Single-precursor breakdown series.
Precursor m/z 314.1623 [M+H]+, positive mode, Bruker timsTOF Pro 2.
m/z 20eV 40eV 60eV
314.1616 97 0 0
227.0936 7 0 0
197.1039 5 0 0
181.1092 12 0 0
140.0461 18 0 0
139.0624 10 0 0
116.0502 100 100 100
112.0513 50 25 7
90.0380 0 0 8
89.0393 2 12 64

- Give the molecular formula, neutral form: C16H19N5O2
- Best-matching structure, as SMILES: CCCN(Cc1ccc(C#N)cc1)C(=O)Cn1ncn(C)c1=O
